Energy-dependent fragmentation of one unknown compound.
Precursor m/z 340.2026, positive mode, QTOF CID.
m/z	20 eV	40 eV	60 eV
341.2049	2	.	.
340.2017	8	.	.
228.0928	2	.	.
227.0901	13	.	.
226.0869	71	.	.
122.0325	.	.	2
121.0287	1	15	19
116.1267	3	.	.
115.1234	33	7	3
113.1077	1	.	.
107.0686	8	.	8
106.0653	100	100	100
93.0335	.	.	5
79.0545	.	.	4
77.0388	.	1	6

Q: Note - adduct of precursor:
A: [M+H]+
Q: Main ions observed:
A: 226.0869 C14H12NO2+; 121.0287 C7H5O2+; 115.1234 C6H15N2+; 106.0653 C7H8N+
Q: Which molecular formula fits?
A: C20H25N3O2
Q: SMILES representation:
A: CCN1CCN(Cc2ccc(NC(=O)c3ccccc3O)cc2)CC1
Q: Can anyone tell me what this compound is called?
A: N-{4-[(4-ethylpiperazin-1-yl)methyl]phenyl}-2-hydroxybenzamide
